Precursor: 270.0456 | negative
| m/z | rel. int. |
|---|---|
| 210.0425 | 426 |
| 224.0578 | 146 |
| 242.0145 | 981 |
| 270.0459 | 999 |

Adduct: [M-H]-
Formula: C12H9N5OS
Fragments: 242.0145 C10H4N5OS-; 224.0578 C11H6N5O-; 210.0425 C10H4N5O-
Smiles: N#Cc1c(NC(=O)c2ccncc2)nc2n1CCS2
Instrument: Bruker timsTOF Pro 2
Collision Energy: 20 eV
Ccs: 163.4
